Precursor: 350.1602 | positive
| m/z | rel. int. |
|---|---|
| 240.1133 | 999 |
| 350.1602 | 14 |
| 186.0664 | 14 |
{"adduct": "[M+H]+", "neutral_mass": "349.1539", "candidate_formulas": "C11H20F5N5O2 (-2.3 ppm), C19H19N5O2 (-2.7 ppm), C11H26ClF2N5OS (+4.2 ppm); 28 CHNOPSFCl formulas within 5 ppm", "formula": "C19H19N5O2", "precursor_ion": "C19H20N5O2+", "rdbe": "13", "smiles": "Cc1ccc(OC2CCCN(C(=O)c3cnc4ccccc4n3)C2)nn1", "instrument": "Orbitrap ID-X", "collision_energy": "15% (normalized)"}
